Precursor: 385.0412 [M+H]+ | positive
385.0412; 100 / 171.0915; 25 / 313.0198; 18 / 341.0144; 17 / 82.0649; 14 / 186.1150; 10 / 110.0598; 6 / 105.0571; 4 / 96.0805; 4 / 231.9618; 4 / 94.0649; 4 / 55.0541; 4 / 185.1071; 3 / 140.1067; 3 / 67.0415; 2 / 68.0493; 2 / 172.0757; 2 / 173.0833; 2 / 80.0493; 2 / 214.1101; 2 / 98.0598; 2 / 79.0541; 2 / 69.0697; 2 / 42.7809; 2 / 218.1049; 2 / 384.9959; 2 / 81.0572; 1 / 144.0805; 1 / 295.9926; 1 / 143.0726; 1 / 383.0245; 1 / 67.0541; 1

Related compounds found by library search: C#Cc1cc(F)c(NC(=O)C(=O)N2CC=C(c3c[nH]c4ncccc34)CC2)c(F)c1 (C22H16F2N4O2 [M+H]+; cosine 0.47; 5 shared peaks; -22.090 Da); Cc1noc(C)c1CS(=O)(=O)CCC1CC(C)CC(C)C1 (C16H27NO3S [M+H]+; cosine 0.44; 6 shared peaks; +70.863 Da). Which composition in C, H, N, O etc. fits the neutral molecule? C15H17IN2O2. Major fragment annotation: 341.0144 C13H14IN2O+, 313.0198 C12H14IN2+, 171.0915 C11H11N2+. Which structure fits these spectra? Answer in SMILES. O=C1C(N2CCOCC2)=CCCN1c1ccc(I)cc1. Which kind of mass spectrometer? Orbitrap ID-X. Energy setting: merged NCE 20/45/60.
